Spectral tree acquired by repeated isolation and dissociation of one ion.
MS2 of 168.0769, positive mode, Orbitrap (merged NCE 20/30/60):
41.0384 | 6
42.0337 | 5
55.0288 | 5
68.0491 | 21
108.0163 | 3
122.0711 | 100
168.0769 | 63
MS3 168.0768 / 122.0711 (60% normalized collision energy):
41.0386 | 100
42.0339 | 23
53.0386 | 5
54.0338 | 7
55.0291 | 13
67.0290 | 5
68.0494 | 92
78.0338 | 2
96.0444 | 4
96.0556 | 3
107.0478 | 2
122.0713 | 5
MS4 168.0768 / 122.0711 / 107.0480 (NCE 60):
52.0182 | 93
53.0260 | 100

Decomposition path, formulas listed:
C7H10N3O2+, minus CH2O2 gives C6H8N3+, minus CH3 gives C5H5N3+
1. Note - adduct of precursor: [M+H]+
2. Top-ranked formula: C7H9N3O2
3. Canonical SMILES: O=C(O)C1CCCn2ncnc21
